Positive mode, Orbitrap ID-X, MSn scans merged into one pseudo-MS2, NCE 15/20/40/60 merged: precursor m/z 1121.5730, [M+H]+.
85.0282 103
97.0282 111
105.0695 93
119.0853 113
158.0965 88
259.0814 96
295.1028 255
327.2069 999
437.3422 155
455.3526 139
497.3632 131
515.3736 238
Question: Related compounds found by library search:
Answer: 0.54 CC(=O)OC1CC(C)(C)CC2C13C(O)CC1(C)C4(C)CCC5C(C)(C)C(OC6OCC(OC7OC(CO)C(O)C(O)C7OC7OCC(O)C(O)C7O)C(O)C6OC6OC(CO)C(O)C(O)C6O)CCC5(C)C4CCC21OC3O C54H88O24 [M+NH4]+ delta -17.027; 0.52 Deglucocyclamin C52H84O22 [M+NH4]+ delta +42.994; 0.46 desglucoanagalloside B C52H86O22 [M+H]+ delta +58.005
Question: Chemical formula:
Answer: C54H88O24
Question: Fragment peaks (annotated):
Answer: 515.3736 C32H51O5+, 497.3632 C32H49O4+, 455.3526 C30H47O3+, 295.1028 C11H19O9+, 97.0282 C5H5O2+
Question: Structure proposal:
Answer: O(C1COC(OC2CCC3(C)C(CCC4(C)C3CCC35OCC6(C(O)CC43C)C(OC(C)=O)CC(C)(C)CC65)C2(C)CO)C(OC2OC(CO)C(O)C(O)C2O)C1O)C1OC(CO)C(O)C(O)C1OC1OCC(O)C(O)C1O
Question: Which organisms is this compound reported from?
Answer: Anagallis arvensis
